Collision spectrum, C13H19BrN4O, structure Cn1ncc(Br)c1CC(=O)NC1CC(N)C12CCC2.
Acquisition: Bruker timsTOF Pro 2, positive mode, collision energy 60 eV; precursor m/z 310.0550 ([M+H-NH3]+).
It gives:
- abundant: 93.0466 [C5H5N2+] 172.9705 [C5H6BrN2+]
- less abundant: 82.0669 [C5H8N+] 91.0547 [C7H7+] 108.0836
